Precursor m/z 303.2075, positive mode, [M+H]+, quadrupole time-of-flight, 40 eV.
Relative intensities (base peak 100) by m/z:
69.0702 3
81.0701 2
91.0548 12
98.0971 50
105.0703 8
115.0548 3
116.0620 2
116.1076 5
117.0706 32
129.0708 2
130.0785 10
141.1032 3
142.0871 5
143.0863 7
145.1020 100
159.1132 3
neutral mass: 302.1994
formula: C18H26N2O2
diagnostic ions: 91.0548 = benzyl/tropylium
smiles: CC(O)C1CCN(C(=O)NC2CCCCc3ccccc32)C1
name: 3-(1-hydroxyethyl)-N-{6,7,8,9-tetrahydro-5H-benzo[7]annulen-5-yl}pyrrolidine-1-carboxamide
